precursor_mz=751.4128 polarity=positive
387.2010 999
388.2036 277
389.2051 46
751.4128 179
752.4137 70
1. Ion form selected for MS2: [2M+Na]+
2. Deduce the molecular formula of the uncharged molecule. C18H28N4O4
3. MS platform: Bruker timsTOF Pro 2
4. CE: 20 eV
5. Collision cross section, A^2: 281.1
